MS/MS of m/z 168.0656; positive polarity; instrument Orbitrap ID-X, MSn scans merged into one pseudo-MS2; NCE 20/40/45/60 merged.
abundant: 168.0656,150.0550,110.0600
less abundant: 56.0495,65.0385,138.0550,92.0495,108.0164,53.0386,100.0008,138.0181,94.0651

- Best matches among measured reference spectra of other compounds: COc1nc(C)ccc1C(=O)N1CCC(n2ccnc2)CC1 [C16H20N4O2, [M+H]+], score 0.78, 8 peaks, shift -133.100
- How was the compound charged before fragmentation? [M+H]+
- Based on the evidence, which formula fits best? C8H9NO3
- Major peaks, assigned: 150.0550 C8H8NO2+; 138.0550 C7H8NO2+; 138.0181 C6H4NO3+; 110.0600 C6H8NO+; 94.0651 C6H8N+; 92.0495 C6H6N+
- Identify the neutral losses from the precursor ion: H2O (water) to 150.0550; CH2O (formaldehyde) to 138.0550
- Can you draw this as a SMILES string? Cc1ccc(C(=O)O)c(=O)n1C
